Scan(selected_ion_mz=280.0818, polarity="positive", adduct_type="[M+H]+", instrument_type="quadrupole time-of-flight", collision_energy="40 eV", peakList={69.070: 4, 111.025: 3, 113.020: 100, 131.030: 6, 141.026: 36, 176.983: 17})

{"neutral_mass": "279.0741", "precursor_ion": "C11H16F2NO3S+", "fragments": "176.983 C6H3F2O2S+; 113.020 C6H3F2+; 69.070 C5H9+", "formula": "C11H15F2NO3S", "smiles": "CCC(CCO)NS(=O)(=O)c1ccc(F)c(F)c1"}
